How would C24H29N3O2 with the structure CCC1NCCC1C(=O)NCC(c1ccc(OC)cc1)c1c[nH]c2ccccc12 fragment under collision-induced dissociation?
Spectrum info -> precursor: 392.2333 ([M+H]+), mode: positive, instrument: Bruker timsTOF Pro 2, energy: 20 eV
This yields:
m_z <- c(392.233, 275.176, 126.092, 218.118, 335.175, 250.123)
rel_int <- c(100, 44, 32, 12, 9, 8)
